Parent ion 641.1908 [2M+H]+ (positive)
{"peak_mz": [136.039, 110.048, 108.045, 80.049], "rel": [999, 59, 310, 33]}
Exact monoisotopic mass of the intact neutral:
320.0928
Neutral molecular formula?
C16H17ClN2O3
What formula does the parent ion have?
C32H35Cl2N4O6+
Formula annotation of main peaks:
136.039 C7H6NO2+, 108.045 C6H6NO+, 80.049 C5H6N+
Annotation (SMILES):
CC(CNC(=O)Cn1ccccc1=O)Oc1ccc(Cl)cc1
MS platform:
Bruker timsTOF Pro 2
Collision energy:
60 eV
Collision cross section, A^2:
235.5
